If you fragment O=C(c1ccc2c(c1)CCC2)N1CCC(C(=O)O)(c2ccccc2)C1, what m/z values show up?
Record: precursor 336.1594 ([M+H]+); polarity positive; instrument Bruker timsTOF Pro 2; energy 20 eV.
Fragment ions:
336.1603 59 C21H22NO3+
290.1550 14 C20H20NO+
146.0972 12 C10H12N+
145.0656 100 C10H9O+
Collision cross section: 183.8
